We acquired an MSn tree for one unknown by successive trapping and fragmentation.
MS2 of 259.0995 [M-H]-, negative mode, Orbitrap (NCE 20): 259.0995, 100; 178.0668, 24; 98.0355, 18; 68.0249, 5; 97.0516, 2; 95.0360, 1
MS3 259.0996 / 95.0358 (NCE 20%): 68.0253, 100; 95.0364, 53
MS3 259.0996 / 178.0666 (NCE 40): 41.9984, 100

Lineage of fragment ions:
C13H12FN4O-, minus C10H9FO gives C3H3N4-
Q: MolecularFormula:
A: C13H13FN4O
Q: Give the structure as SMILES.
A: O=C(NCc1ncn[nH]1)C1CC1c1ccc(F)cc1
Q: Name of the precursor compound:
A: (1R,2R)-2-(4-fluorophenyl)-N-[(4H-1,2,4-triazol-3-yl)methyl]cyclopropane-1-carboxamide
